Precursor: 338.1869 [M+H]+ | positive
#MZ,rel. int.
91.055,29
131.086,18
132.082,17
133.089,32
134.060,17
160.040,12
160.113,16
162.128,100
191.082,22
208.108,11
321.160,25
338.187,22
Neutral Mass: 337.1790
Candidate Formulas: C12H25ClFN7O (+0.9 ppm), C20H23N3O2 (+1.8 ppm), C19H28ClNO2 (-3.7 ppm); 29 CHNOPSFCl formulas within 10 ppm
Formula: C20H23N3O2
Smiles: CN(CC1(c2ccccc2)CC1)C(=O)NCc1cccc(C(N)=O)c1
Instrument: Bruker timsTOF Pro 2
Collision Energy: 20/40/60 eV combined
Ccs: 181.4
